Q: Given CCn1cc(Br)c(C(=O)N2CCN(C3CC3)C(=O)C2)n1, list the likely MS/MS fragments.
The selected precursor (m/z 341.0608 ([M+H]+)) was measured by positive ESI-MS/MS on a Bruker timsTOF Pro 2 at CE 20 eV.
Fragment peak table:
111.0912 | 7 (C6H11N2+)
112.1012 | 25 (C6H12N2+)
139.0870 | 4 (C7H11N2O+)
200.9666 | 77 (C6H6BrN2O+)
202.9656 | 99
203.9648 | 3
244.0090 | 100 (C8H11BrN3O+)
284.0373 | 13 (C11H15BrN3O+)
284.0470 | 3
286.0413 | 5
295.0545 | 3 (C12H16BrN4+)
313.0666 | 65 (C12H18BrN4O+)
341.0629 | 50 (C13H18BrN4O2+)
Ion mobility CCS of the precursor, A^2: 169.6
